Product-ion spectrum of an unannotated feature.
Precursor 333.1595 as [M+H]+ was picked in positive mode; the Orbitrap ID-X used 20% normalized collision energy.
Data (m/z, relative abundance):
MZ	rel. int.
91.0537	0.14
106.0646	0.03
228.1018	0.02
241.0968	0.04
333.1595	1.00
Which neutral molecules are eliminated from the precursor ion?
C7H8 (toluene) to 241.0968
Top-ranked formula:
C21H20N2O2
Output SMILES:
CC(=NCc1ccccc1)c1c(O)c2cccc3c2n(c1=O)CCC3
